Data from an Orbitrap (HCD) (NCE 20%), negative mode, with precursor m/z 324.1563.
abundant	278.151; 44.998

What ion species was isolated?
[M+HCOO]-
Exact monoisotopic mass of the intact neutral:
279.1583
Assigned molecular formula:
C14H21N3O3
Which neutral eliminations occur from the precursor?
CH2O2 (formic acid from the adduct) to 278.151
Structure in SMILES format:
CN(C)c1ccc(C(=O)NCC2(O)CCOCC2)cn1
